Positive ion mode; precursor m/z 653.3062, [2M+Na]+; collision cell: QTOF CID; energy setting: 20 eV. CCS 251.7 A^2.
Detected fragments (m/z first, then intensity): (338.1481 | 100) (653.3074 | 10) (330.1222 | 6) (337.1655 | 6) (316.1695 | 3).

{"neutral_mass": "315.1583", "formula": "C17H21N3O3"}
